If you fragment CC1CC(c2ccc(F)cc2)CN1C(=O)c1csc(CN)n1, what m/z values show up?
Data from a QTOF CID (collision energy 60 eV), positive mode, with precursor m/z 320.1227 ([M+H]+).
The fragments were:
mzs: [83.991, 97.000, 98.007, 98.097, 101.039, 109.046, 111.986, 112.022, 115.056, 121.046, 122.053, 124.993, 126.002, 133.046, 135.061, 141.012, 146.053, 162.072, 178.103, 200.088]
intensities: [17, 5, 8, 4, 3, 32, 100, 3, 7, 4, 6, 5, 8, 7, 9, 15, 15, 15, 7, 3]
CCS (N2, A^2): 176.6
